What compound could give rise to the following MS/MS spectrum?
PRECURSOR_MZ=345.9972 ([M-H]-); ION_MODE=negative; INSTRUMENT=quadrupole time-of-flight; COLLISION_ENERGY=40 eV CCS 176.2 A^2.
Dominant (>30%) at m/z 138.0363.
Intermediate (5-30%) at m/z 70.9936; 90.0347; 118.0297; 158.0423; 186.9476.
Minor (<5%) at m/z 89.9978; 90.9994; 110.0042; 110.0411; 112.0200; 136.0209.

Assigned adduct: [M-H]-. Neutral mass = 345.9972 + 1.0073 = 347.0045 Da.
At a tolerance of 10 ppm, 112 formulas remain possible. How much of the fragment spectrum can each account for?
C8H6ClF4N5O4 +0.1 ppm, 100%
C11H10FN3O5S2 -0.3 ppm, 100%
C13H9Cl2F2N3O2 +1.4 ppm, 100%
C11H7F6NO3S -1.7 ppm, 100%
Coverage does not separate C13H9Cl2F2N3O2 from C8H6ClF4N5O4; the formula is C13H9Cl2F2N3O2 (+1.4 ppm, RDBE 9).
Working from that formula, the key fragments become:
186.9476 C6HCl2N2O-, loss of C7H7F2NO
158.0423 C7H6F2NO-, loss of C6H2Cl2N2O
138.0363 C7H5FNO-, loss of C6H3Cl2FN2O
118.0297 C7H4NO-, loss of C6H4Cl2F2N2O
112.0200 C5H3FNO-, loss of C8H5Cl2FN2O
110.0411 C6H5FN-, loss of C7H3Cl2FN2O2
90.0347 C6H4N-, loss of C7H4Cl2F2N2O2
Substructures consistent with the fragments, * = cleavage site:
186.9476 *C(=O)Nc1ncc(Cl)cc1Cl
158.0423 *c1oc(C2CC2)nc1C(F)F
So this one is 2-cyclopropyl-N-(3,5-dichloropyridin-2-yl)-4-(difluoromethyl)-1,3-oxazole-5-carboxamide, C13H9Cl2F2N3O2, with SMILES O=C(Nc1ncc(Cl)cc1Cl)c1oc(C2CC2)nc1C(F)F.
